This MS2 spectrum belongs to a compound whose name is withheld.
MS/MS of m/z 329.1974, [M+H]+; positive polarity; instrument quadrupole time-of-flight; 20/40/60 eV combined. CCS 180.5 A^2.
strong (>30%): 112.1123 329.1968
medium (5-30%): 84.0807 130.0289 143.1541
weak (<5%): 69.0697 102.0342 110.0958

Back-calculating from [M+H]+, 329.1974 - 1.0073 yields a neutral mass of 328.1901 Da.
Mass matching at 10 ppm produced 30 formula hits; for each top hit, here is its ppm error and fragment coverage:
C10H26ClFN8O -0.3 ppm, 95%
C18H24N4O2 +0.6 ppm, 100%
C13H25ClN8 +3.2 ppm, 98%
C14H20N10 +8.8 ppm, 92%
Selected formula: C18H24N4O2 (error +0.6 ppm, RDBE 9).
Explained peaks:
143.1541 C8H19N2+, loss of C10H6N2O2
130.0289 C8H4NO+, loss of C10H21N3O
112.1123 C7H14N+, loss of C11H11N3O2
102.0342 C7H4N+, loss of C11H21N3O2
84.0807 C5H10N+, loss of C13H15N3O2; tetrahydropyridinium (piperidine type)
Formula C18H24N4O2 - structure c1cc(C#N)ccc1C(=O)NCC(=O)N(C)C1CCN(CC)CC1.
